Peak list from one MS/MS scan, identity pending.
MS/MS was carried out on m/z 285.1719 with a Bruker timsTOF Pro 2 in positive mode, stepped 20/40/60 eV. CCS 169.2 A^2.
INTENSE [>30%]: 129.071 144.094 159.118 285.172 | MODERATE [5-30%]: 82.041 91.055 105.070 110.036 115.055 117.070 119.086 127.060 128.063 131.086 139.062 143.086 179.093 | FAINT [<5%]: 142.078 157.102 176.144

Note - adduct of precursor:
[M+H]+
Molecule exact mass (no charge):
284.1637
Seeing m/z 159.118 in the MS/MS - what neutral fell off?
C4H6N4O
What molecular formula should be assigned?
C16H20N4O
Best-matching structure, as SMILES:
Cc1ccc(C2CCCN2C(=O)Cc2nc[nH]n2)cc1C
